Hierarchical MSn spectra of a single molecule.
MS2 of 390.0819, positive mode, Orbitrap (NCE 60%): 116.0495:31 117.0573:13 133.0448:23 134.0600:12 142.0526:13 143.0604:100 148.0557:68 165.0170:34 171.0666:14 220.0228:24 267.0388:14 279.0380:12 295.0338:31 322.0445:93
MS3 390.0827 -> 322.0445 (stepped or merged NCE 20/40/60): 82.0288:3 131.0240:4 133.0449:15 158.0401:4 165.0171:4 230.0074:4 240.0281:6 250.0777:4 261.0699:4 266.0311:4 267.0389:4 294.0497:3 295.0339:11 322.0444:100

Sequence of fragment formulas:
C20H13FN5OS+ -(C3H4N2)-> C17H9FN3OS+
adduct	[M+H]+
formula	C20H12FN5OS
smiles	O=c1[nH]c(-c2ccnc(-n3cccn3)c2)nc2cc(-c3ccc(F)cc3)sc12
